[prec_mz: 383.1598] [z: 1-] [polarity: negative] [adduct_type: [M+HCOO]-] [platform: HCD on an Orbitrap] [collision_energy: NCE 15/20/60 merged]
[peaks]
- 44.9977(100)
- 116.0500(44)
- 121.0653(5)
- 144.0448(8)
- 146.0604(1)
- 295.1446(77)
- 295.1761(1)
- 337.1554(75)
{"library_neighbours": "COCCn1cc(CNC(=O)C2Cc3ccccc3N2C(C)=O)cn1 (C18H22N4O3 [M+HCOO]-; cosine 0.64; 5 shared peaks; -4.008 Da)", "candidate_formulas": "C10H23ClF4N6 (+2.1 ppm), C12H26N4O5S (-2.3 ppm), C12H23F5N2O3 (-3.8 ppm), C20H22N2O3 (-4.3 ppm); 24 CHNOPSFCl formulas within 5 ppm", "formula": "C20H22N2O3", "fragments": "337.1554 C20H21N2O3-, 295.1446 C18H19N2O2-, 116.0500 C8H6N-", "smiles": "COc1cc(C)cc(CNC(=O)C2Cc3ccccc3N2C(C)=O)c1", "name": "(2S)-1-acetyl-N-[(3-methoxy-5-methylphenyl)methyl]-2,3-dihydro-1H-indole-2-carboxamide"}
